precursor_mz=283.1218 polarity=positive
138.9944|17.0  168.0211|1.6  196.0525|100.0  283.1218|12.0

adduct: [M+H]+
neutral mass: 282.1135
formula: C14H19ClN2O2
fragments: 196.0525 C10H11ClNO+; 138.9944 C7H4ClO+
neutral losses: C4H9NO (morpholine) to 196.0525
class: Benzoic acids and derivatives
smiles: O=C(NCCCN1CCOCC1)c1ccc(Cl)cc1
name: Eprobemide
instrument: Orbitrap ID-X
collision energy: 30% (normalized)
